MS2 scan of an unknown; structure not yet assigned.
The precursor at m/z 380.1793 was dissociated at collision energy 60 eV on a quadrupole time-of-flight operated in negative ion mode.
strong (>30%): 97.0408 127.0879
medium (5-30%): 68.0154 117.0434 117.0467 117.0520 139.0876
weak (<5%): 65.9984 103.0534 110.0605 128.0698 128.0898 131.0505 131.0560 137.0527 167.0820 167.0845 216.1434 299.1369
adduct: [M-H]-
neutral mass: 381.1864
precursor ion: C19H24F2N3O3-
fragments: 127.0879 C6H11N2O-, 117.0467 C4H6FN2O-, 97.0408 C4H5N2O-
formula: C19H25F2N3O3
rdbe: 8
groups: amide; benzene ring; piperidine
smiles: O=C(CNC(=O)C1CCN(C(=O)CCc2ccccc2)CC1)NCC(F)F
